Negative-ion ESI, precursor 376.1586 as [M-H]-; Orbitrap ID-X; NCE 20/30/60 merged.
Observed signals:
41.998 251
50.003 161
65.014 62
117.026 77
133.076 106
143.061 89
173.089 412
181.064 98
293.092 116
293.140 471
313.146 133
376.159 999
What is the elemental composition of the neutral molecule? C18H21F2N5O2. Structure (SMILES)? CC(C)Cn1ncc(C(=O)Nc2ccc3c(c2)CCN3C(N)=O)c1C(F)F.
